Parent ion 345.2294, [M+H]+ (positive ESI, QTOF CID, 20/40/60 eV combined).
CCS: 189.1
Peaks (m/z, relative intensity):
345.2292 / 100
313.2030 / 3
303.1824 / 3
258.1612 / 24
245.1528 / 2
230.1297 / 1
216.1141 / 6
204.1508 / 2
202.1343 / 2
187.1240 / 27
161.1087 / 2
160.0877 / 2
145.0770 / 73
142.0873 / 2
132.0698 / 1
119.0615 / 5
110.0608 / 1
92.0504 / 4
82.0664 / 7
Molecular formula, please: C19H28N4O2
Total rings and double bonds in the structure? 8
Predicted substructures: amide, benzene ring, piperidine, imidazole
Output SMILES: CON1CCC(C(=O)NC(C)c2nc3ccccc3n2C(C)C)CC1
